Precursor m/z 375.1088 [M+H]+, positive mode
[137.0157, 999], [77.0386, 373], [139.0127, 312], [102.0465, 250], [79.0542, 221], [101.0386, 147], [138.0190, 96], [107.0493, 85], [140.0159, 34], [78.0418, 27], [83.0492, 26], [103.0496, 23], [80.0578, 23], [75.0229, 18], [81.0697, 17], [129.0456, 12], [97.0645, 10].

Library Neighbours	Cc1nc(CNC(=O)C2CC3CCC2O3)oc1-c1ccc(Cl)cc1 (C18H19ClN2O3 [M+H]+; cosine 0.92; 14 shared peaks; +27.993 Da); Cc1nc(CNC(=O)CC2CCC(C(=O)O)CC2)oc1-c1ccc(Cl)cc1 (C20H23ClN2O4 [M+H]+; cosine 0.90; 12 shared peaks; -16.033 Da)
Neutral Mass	374.1033
Formula	C19H19ClN2O4
Fragments	107.0493 C7H7O+, 79.0542 C6H7+, 77.0386 C6H5+
Smiles	Cc1nc(CNC(=O)C2CC3(C2)CC3C(=O)O)oc1-c1ccc(Cl)cc1
Instrument	Bruker timsTOF Pro 2
Collision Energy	60 eV
Ccs	188.3
